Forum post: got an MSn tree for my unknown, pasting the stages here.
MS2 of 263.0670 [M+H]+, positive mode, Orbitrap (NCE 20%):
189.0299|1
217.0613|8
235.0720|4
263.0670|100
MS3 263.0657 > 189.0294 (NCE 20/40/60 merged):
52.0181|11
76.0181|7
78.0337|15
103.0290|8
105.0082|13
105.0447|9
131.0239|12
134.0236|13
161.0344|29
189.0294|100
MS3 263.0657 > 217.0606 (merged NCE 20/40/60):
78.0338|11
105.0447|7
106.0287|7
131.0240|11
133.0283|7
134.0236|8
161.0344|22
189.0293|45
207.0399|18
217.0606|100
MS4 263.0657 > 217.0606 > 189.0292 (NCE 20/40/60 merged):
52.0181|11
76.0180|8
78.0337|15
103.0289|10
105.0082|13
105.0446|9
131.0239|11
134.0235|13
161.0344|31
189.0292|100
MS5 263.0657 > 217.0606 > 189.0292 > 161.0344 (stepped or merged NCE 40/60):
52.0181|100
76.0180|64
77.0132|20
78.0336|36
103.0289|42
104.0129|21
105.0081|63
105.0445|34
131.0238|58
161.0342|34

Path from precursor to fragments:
C12H11N2O5+ -(C3H6O2)-> C9H5N2O3+
C12H11N2O5+ -(CH2O2)-> C11H9N2O3+ -(C2H4)-> C9H5N2O3+ -(CO)-> C8H5N2O2+
Question: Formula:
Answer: C12H10N2O5
Question: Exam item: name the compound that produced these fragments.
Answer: cinoxacin
Question: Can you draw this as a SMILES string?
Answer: CCn1nc(C(=O)O)c(=O)c2cc3c(cc21)OCO3
